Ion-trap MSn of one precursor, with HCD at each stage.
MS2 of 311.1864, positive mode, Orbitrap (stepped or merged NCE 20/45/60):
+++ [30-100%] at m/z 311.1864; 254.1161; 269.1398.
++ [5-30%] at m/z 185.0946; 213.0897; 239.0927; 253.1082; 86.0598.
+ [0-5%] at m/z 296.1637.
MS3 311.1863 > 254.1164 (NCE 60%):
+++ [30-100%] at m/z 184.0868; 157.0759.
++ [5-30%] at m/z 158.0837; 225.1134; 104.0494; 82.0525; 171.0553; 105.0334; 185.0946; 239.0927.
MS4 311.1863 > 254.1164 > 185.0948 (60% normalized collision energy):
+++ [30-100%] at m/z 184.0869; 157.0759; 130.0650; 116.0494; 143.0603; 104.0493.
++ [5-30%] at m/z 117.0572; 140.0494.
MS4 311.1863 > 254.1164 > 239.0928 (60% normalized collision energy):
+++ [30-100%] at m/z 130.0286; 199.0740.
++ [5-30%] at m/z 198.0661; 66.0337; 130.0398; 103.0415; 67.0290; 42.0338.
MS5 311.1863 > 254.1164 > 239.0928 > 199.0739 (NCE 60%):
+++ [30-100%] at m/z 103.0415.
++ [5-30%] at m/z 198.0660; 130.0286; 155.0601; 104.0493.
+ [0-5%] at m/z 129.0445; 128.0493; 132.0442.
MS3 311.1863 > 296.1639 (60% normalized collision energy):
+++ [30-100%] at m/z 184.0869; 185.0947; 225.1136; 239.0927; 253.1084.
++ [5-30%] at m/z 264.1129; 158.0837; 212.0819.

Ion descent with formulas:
C18H23N4O+ -(C4H9)-> C14H14N4O+ -(C3H3NO)-> C11H11N3+
C18H23N4O+ -(C4H9)-> C14H14N4O+ -(CH3)-> C13H11N4O+ -(C2H2N)-> C11H9N3O+
C18H23N4O+ -(CH3)-> C17H20N4O+
Adduct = [M+H]+
Formula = C18H22N4O
Smiles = COc1ccccc1-c1c(C)nn2c(NC(C)C)cc(C)nc12
